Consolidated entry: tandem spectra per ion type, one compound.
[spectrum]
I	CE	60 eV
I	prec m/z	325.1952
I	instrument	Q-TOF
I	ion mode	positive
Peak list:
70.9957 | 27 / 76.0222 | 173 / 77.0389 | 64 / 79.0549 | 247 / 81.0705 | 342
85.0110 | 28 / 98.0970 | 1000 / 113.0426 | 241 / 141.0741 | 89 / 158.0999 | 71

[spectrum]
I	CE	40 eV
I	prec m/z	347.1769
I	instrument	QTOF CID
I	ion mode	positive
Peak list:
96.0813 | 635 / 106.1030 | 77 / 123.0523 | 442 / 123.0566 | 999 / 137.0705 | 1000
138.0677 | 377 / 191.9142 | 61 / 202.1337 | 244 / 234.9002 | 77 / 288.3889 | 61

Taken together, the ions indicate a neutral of 324.1879 from 325.1952 as [M+H]+; 324.1877 from 347.1769 as [M+Na]+.
Formula: C17H28N2O2S
Fragments: from the [M+H]+ precursor, 113.0426 C6H9S+; 98.0970 C6H12N+; 81.0705 C6H9+; 79.0549 C6H7+; 76.0222 C2H6NS+
Smiles: C1CCC2SCCN(C(=O)C(CC3CCC3)NC(C)=O)C2C1
Name: N-[(2R)-3-cyclobutyl-1-(octahydro-2H-1,4-benzothiazin-4-yl)-1-oxopropan-2-yl]acetamide
